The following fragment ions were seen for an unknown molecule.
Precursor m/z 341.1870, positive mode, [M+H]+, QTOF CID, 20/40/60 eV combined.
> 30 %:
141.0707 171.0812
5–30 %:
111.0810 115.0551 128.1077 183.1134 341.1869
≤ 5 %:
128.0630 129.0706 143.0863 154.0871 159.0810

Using [M+H]+, the arithmetic 341.1870 - 1.0073 gives 340.1797 Da for M.
Formula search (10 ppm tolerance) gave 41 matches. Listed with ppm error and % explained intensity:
C13H24N8OS +1.0 ppm, 100%
C20H24N2O3 +3.0 ppm, 100%
C14H25N6O2P +6.1 ppm, 100%
C13H21FN8O2 +7.6 ppm, 100%
Candidate C20H24N2O3 preferred (+3.0 ppm, RDBE 10); candidates such as C13H24N8OS achieve the same coverage only with more heteroatom kinds.
Major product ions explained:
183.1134 C9H15N2O2+, loss of C11H10O
171.0812 C12H11O+, loss of C8H14N2O2
143.0863 C11H11+, loss of C9H14N2O3
141.0707 C11H9+, loss of C9H16N2O3
128.1077 C7H14NO+, loss of C13H11NO2
115.0551 C9H7+, loss of C11H18N2O3
111.0810 C7H11O+, loss of C13H14N2O2
Substructures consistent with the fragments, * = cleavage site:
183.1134 *CNC(=O)NC1CC2OCCCC12
171.0812 *Cc1c(OC)ccc2ccccc12
143.0863 *Cc1c(*)ccc2ccccc12
141.0707 *Cc1c(*)ccc2ccccc12
Confirmed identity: 1-[(2-methoxynaphthalen-1-yl)methyl]-3-{2-oxabicyclo[4.2.0]octan-7-yl}urea, C20H24N2O3, COc1ccc2ccccc2c1CNC(=O)NC1CC2OCCCC12
